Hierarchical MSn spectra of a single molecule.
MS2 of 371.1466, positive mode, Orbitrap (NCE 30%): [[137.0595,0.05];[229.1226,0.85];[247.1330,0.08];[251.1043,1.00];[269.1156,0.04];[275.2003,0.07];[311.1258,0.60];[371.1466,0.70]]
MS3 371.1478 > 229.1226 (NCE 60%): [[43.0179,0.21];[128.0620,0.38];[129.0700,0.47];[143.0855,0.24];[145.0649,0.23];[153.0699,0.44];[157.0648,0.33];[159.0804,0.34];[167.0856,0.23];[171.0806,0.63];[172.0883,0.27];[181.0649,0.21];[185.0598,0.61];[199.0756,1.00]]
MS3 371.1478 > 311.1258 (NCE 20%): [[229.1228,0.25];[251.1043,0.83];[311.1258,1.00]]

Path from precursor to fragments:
C19H24NaO6+ -(C4H7NaO4)-> C15H17O2+
C19H24NaO6+ -(C2H4O2)-> C17H20NaO4+
Adduct: [M+Na]+
Formula: C19H24O6
Smiles: CC(=O)OC1CCC(C)C2(C)C(OC(C)=O)c3c(C)coc3C(=O)C12
